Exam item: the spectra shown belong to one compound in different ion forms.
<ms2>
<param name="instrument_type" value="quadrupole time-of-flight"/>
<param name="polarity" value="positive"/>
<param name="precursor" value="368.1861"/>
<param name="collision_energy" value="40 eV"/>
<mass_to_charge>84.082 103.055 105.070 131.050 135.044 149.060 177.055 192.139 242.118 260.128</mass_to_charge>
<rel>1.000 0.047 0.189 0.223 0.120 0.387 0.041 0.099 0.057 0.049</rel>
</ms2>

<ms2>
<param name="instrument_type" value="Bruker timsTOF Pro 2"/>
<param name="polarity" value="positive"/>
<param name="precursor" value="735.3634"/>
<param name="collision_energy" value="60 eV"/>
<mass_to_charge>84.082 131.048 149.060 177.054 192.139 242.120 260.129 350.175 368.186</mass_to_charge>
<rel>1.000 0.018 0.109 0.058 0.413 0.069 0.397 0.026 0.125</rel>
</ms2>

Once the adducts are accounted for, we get 367.1788 from 368.1861 as [M+H]+; 367.1781 from 735.3634 as [2M+H]+.
formula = C22H25NO4
fragments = from the [2M+H]+ precursor, 368.186 C22H26NO4+; 260.129 C15H18NO3+; 192.139 C12H18NO+; 149.060 C9H9O2+; 84.082 C5H10N+
smiles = c1(C(=O)O)ccc(CCC(=O)N2CCC(Oc3ccc(C)cc3)CC2)cc1
